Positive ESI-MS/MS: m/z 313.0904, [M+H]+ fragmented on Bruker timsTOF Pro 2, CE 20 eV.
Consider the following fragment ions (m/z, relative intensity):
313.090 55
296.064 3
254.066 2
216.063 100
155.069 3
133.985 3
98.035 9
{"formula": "C11H16N6OS2", "smiles": "Nc1nnc(CSc2nnc(NC3CCCCC3)s2)o1"}
